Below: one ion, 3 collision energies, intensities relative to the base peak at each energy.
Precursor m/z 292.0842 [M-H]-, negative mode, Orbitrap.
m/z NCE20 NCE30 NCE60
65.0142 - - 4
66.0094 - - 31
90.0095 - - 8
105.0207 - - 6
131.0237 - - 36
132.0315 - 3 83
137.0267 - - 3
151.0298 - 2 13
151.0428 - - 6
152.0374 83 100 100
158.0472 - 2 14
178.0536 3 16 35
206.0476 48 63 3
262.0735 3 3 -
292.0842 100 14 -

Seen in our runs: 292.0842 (C12H11FN5O3-) tops the low-energy scan, 152.0374 (C5H3FN5-) tops the high-energy scan.
formula: C12H12FN5O3
smiles: c12nc(F)nc(N)c1ncn2C1CC(O)C(C#C)(CO)O1
name: Islatravir
